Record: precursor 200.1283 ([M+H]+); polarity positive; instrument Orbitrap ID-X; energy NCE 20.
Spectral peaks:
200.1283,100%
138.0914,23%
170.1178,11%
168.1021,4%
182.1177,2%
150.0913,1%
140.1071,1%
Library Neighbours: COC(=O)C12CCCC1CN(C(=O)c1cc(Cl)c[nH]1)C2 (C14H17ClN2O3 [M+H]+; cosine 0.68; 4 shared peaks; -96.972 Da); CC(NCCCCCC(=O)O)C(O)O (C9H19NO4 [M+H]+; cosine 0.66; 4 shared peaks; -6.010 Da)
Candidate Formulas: C10H17NO3 (+0.9 ppm)
Formula: C10H17NO3
Neutral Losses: CH2O (formaldehyde) to 170.1178, CH4O (methanol) to 168.1021
Class: Organoheterocyclic compounds > Quinuclidines > Quinuclidones
Smiles: COCC1(CO)C(=O)C2CCN1CC2
